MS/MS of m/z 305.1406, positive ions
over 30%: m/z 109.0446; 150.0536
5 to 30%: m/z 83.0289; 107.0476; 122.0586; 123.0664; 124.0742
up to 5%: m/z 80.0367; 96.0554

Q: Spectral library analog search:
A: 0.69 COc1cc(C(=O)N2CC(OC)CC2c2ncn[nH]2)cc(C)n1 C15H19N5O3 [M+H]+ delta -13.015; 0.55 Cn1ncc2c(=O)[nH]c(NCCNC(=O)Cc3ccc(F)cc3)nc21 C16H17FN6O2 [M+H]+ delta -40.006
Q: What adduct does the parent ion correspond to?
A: [M+H]+
Q: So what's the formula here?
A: C15H17FN4O2
Q: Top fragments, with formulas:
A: 150.0536 C6H6N4O+; 124.0742 C5H8N4+; 109.0446 C7H6F+
Q: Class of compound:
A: Benzylamines
Q: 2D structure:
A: CCOC(=O)Nc1ccc(NCc2ccc(F)cc2)nc1N
Q: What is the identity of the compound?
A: Flupirtine
Q: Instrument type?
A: Orbitrap ID-X
Q: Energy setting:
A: NCE 60
